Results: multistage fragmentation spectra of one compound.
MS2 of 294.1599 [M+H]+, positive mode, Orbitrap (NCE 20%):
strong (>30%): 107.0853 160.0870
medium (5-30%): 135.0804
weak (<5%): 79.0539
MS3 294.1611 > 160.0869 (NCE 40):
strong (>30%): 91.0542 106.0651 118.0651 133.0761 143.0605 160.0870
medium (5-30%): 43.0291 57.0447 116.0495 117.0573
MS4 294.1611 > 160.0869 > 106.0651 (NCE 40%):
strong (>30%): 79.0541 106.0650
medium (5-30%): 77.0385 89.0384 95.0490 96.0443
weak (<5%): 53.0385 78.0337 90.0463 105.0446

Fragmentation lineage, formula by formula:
C18H20N3O+ -(C9H10O)-> C9H10N3+ -(C2H2N2)-> C7H8N+
Question: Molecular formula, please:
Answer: C18H19N3O
Question: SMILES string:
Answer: O=C(Nc1[nH]ncc1-c1ccccc1)C1CC2C=CC1CC2
